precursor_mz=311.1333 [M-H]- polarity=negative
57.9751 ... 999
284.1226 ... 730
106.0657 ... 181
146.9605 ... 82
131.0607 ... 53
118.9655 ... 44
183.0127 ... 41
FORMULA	C17H20N4S
GROUPS	aniline nitrogen, nitrile, benzene ring
SMILES	Cc1cccc(NC2=NC(=S)N(CC#N)C23CCCCC3)c1
INSTRUMENT	Orbitrap ID-X
COLLISION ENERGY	NCE 60
